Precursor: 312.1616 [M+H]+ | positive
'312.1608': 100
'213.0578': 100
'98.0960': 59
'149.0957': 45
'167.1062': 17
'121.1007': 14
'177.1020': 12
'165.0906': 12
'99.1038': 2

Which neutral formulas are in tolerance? C17H18FN5 (-1.0 ppm), C14H27F2NS2 (-3.1 ppm), C16H22FNO4 (+3.3 ppm), C16H25NO3S (-3.8 ppm); 14 CHNOPSFCl formulas within 5 ppm
Which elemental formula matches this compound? C16H25NO3S
Write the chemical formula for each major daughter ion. 213.0578 C10H13O3S+; 149.0957 C10H13O+; 121.1007 C9H13+; 98.0960 C6H12N+
Best-matching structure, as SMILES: COc1c(C)cc(S(=O)(=O)N2CCCCCC2)c(C)c1C
Instrument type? Orbitrap ID-X
Energy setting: NCE 20%
